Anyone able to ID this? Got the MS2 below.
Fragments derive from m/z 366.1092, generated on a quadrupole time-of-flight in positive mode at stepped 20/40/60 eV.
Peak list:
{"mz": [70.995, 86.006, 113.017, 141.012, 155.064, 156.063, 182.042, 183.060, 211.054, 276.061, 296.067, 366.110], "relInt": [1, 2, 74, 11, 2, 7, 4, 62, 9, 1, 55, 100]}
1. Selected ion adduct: [M+H]+
2. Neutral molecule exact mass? 365.1010
3. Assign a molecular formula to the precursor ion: C17H18F2N3O2S+
4. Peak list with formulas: 296.067 C13H12F2N3OS+, 182.042 C9H6F2NO+, 156.063 C8H8F2N+, 141.012 C5H5N2OS+, 113.017 C4H5N2S+
5. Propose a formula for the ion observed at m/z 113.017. C4H5N2S+
6. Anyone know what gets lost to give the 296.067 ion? C4H6O
7. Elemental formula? C17H17F2N3O2S
8. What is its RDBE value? 10
9. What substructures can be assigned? amide; benzene ring; thiazole; aryl fluoride
10. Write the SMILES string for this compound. CC(C)C(=O)Nc1nc(CC(=O)N2CCc3c(F)cc(F)cc32)cs1
